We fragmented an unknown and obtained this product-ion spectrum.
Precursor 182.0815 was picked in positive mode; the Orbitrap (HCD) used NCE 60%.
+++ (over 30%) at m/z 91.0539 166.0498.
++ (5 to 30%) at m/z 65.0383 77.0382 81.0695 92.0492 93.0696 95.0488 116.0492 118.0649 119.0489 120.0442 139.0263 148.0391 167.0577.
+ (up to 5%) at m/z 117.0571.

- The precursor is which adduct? [M+H]+
- Molecular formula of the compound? C9H11NO3
- Predicted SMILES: CC(C)c1cc(C(=O)O)cc(=O)[nH]1
